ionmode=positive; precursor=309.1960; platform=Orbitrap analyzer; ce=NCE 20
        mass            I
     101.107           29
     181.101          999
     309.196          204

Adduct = [M+H]+
Neutral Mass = 308.1889
Candidate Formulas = C20H24N2O (-0.5 ppm), C10H22F2N8O (+0.8 ppm), C12H26ClFN6 (-1.4 ppm), C12H28N4O3S (+1.7 ppm), C13H21FN8 (+4.6 ppm); 7 CHNOPSFCl formulas within 5 ppm
Formula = C20H24N2O
Precursor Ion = C20H25N2O+
Fragments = 181.101 C14H13+
Smiles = CN1CCN(C(=O)C(C)(c2ccccc2)c2ccccc2)CC1
